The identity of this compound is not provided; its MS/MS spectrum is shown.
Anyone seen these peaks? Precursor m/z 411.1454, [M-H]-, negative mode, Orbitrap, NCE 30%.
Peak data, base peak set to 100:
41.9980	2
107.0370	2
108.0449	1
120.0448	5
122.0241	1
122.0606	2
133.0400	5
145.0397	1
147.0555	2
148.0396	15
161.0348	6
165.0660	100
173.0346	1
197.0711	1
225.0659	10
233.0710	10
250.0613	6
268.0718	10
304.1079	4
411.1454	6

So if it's [M-H]-, the molecule itself is 411.1454 + 1.0073 = 412.1527 Da.
There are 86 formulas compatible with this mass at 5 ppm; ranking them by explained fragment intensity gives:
C19H21ClN8O 0.0 ppm, 100%
C24H20N4O3 -2.1 ppm, 100%
C14H18F2N10O3 -1.1 ppm, 97%
C20H24F3N2O2P -0.2 ppm, 95%
Parsimony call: C24H20N4O3 (-2.1 ppm, RDBE 17) beats C19H21ClN8O, which covers the fragments equally but needs more heteroatom kinds.
Can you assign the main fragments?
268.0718 C14H10N3O3-, loss of C10H9N
250.0613 C14H8N3O2-, loss of C10H11NO
225.0659 C13H9N2O2-, loss of C11H10N2O
165.0660 C8H9N2O2-, loss of C16H10N2O
161.0348 C8H5N2O2-, loss of C16H14N2O
148.0396 C8H6NO2-, loss of C16H13N3O
120.0448 C7H6NO-, loss of C17H13N3O2
The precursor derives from N-[2-(1H-indol-3-yl)ethyl]-2-(5-oxopyrido[2,3-b][1,5]benzoxazepin-6(5H)-yl)acetamide (C24H20N4O3), SMILES O=C(CN1C(=O)c2cccnc2Oc2ccccc21)NCCc1c[nH]c2ccccc12.
